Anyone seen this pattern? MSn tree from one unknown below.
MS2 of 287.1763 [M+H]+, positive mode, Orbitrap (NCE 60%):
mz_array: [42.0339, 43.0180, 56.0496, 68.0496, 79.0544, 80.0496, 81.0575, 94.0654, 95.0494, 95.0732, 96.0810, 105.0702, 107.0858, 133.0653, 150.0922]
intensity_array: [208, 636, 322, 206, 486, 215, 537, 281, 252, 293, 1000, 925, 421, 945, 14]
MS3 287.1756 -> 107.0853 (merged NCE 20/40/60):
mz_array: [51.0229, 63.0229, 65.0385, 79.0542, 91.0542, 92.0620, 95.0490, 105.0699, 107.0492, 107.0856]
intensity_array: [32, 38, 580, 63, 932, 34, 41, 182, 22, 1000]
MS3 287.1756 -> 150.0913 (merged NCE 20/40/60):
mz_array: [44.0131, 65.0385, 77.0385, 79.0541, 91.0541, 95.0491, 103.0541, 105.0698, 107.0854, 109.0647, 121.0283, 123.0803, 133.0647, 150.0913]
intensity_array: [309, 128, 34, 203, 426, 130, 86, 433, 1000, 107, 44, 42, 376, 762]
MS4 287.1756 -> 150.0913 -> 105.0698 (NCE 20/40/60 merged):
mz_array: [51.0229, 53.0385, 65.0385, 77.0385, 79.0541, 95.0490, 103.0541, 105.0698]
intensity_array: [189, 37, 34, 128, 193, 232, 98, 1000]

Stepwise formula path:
C17H23N2O2+ -(C9H12N2O2)-> C8H11+
C17H23N2O2+ -(C8H11NO)-> C9H12NO+ -(CH3NO)-> C8H9+
Question: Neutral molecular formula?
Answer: C17H22N2O2
Question: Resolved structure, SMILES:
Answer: CCC(NC(=O)c1ccc(C)cc1C)c1c(C)noc1C
